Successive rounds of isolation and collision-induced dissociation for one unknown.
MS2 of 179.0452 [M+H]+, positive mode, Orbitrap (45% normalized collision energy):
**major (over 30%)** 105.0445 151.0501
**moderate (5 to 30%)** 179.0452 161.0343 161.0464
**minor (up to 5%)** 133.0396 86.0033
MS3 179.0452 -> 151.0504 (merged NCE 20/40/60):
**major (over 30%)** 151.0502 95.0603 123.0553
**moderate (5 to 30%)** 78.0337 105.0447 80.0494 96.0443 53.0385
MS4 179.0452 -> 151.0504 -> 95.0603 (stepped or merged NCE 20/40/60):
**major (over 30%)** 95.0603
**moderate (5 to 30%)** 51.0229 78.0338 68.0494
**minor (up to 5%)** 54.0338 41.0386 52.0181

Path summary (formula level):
C8H7N2O3+ -(CO)-> C7H7N2O2+ -(C2O2)-> C5H7N2+
Proposed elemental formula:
C8H6N2O3
Suggested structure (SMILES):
OC(=O)c1cccc2[nH]c(=O)[nH]c12
